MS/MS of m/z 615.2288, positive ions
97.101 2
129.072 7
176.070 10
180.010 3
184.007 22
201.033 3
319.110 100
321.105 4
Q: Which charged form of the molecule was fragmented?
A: [2M+Na]+
Q: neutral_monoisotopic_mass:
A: 296.1195
Q: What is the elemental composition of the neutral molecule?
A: C14H20N2O3S
Q: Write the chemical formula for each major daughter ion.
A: 184.007 C7H6NO3S+
Q: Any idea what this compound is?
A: 3-methanesulfonyl-N-{[1-(propan-2-yl)cyclopropyl]methyl}pyridine-2-carboxamide
Q: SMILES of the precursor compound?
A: C(=O)(NCC1(C(C)C)CC1)c1ncccc1S(C)(=O)=O
Q: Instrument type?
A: Bruker timsTOF Pro 2
Q: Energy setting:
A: 60 eV
Q: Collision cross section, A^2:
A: 244.1
